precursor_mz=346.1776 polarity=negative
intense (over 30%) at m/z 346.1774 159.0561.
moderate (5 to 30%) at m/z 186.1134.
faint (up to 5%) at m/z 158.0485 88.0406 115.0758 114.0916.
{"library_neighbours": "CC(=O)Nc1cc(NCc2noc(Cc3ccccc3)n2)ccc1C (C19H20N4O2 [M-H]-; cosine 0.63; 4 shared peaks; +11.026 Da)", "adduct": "[M-H]-", "formula": "C18H25N3O4", "fragments": "186.1134 C9H16NO3-; 159.0561 C9H7N2O-; 158.0485 C9H6N2O-", "groups": "amide; benzene ring; imidazole", "smiles": "CC(OCC1CCCCO1)C(=O)NC(C)c1ccc2[nH]c(=O)[nH]c2c1", "instrument": "Bruker timsTOF Pro 2", "collision_energy": "20/40/60 eV combined", "ccs": "185.0"}
